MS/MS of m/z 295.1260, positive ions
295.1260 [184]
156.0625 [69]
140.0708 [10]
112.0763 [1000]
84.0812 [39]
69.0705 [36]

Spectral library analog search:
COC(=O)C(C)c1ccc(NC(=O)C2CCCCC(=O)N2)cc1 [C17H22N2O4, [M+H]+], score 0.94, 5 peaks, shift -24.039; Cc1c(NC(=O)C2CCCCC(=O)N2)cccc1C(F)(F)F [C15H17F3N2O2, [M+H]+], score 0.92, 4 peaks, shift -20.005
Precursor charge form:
[M+H]+
Which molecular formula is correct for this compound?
C15H16F2N2O2
Identify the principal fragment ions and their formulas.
156.0625 C8H8F2N+, 112.0763 C6H10NO+, 84.0812 C5H10N+
Ring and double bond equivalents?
8
Structure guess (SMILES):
O=C1CCCCC(C(=O)N2CCc3c(F)ccc(F)c32)N1
Proper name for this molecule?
7-(4,7-difluoro-2,3-dihydro-1H-indole-1-carbonyl)azepan-2-one
Instrument:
Bruker timsTOF Pro 2
Collision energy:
20 eV
Collision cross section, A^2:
164.4
